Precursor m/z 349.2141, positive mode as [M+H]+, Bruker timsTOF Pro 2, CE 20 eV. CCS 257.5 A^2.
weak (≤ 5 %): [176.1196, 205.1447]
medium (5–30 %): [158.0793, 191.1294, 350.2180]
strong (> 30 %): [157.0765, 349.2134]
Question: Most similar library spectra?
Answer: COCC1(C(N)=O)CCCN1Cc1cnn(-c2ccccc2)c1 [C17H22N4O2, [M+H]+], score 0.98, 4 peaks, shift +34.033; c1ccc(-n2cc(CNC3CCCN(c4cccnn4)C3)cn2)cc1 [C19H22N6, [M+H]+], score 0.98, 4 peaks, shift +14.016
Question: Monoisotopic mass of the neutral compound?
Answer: 348.2062
Question: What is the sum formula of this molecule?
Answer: C20H24N6
Question: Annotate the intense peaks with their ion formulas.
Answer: 191.1294 C10H15N4+, 157.0765 C10H9N2+
Question: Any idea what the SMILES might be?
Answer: Cc1ccc(N2CCCC(NCc3cnn(-c4ccccc4)c3)C2)nn1
